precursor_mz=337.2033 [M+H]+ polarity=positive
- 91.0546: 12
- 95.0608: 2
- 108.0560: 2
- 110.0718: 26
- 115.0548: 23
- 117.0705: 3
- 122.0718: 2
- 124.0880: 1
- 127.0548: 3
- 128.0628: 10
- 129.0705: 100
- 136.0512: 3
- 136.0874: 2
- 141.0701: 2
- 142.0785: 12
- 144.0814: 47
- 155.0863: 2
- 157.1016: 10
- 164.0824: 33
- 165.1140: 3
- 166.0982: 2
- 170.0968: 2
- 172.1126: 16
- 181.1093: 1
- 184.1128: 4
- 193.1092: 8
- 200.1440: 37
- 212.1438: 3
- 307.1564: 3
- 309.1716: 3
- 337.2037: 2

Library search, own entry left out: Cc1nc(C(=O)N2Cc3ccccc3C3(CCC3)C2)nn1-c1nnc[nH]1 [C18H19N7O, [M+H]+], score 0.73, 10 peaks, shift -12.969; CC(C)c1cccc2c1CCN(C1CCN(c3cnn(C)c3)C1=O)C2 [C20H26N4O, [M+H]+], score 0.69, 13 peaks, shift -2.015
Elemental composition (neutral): C20H24N4O
Determine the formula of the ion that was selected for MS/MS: C20H25N4O+
Which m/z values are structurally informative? 91.0546 = benzyl/tropylium
Structural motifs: lactam, tertiary amine, benzene ring, pyrazole
Structure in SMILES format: c1(N2CCC(N3Cc4ccccc4C4(CCC4)C3)C2=O)cnn(C)c1
Name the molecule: 3-{2',3'-dihydro-1'H-spiro[cyclobutane-1,4'-isoquinolin]-2'-yl}-1-(1-methyl-1H-pyrazol-4-yl)pyrrolidin-2-one
Instrument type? Bruker timsTOF Pro 2
CE: 40 eV
CCS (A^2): 184.0
